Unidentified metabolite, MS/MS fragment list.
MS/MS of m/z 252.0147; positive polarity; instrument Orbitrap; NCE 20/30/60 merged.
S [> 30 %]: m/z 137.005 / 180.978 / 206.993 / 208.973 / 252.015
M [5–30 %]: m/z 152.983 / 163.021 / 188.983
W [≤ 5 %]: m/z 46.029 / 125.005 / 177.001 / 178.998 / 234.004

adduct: [M+H]+
formula: C11H9NO2S2
smiles: O=C1NCCSc2c1sc1ccc(O)cc21
name: kb NB 142-70
